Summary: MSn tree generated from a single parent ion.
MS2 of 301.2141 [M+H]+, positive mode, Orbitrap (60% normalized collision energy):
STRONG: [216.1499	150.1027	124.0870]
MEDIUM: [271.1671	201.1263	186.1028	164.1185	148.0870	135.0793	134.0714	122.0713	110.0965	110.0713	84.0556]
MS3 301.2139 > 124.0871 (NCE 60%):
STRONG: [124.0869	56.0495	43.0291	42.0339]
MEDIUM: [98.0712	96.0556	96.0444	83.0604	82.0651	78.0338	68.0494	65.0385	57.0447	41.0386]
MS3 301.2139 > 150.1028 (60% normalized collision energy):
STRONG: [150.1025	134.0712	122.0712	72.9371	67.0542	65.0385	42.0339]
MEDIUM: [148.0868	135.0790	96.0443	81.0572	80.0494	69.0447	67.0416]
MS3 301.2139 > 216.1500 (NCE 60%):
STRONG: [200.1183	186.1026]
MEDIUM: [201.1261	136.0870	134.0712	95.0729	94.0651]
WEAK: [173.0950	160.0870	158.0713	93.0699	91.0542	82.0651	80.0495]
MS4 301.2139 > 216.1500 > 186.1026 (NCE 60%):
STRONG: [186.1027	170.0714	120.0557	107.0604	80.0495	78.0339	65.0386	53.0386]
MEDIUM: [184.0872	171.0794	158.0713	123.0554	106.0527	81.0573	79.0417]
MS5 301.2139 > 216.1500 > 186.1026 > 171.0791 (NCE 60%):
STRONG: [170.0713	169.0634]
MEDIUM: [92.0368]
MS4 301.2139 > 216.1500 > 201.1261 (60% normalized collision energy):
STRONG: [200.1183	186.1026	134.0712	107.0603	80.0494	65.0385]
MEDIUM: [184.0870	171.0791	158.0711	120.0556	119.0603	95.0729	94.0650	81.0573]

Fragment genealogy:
C16H25N6+ -(C10H15N3)-> C6H10N3+
C16H25N6+ -(C8H13N3)-> C8H12N3+
C16H25N6+ -(C3H7N3)-> C13H18N3+ -(C2H6)-> C11H12N3+ -(CH3)-> C10H9N3+
C16H25N6+ -(C3H7N3)-> C13H18N3+ -(CH3)-> C12H15N3+
{"formula": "C16H24N6", "smiles": "Cn1cnnc1C1CCN(c2nccc(C(C)(C)C)n2)CC1"}
